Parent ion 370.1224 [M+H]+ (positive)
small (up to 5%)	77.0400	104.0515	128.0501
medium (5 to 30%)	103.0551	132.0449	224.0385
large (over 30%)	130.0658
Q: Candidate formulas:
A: C19H19N3O3S (+1.1 ppm), C16H20FN3O4S (-2.0 ppm), C17H21FNO5P (+2.7 ppm), C15H21ClN5O2P (+8.1 ppm); 104 CHNOPSFCl formulas within 10 ppm
Q: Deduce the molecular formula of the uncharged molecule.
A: C19H19N3O3S
Q: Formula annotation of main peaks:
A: 224.0385 C10H10NO3S+; 132.0449 C8H6NO+; 130.0658 C9H8N+; 103.0551 C8H7+; 77.0400 C6H5+
Q: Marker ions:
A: 77.0400 = phenyl
Q: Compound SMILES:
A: N(Cc1cc2ccccc2[nH]1)C(=O)c1ccc(N2CCCS2(=O)=O)cc1
Q: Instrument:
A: Bruker timsTOF Pro 2
Q: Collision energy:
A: 60 eV
Q: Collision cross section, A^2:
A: 196.5
